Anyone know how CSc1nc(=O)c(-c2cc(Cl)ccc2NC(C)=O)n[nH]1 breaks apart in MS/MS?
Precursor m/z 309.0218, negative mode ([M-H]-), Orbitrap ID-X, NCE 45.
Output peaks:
(248.9996 100.0) (267.0100 94.3) (166.0055 55.0) (194.0115 39.7) (309.0206 25.0) (193.0163 17.7)
(191.9960 17.6) (41.9980 16.3) (57.9751 10.0) (219.0067 8.0) (151.0059 7.1) (163.9898 6.1)
(261.0172 5.3) (179.0007 5.2) (41.0139 4.5) (236.0217 3.9)
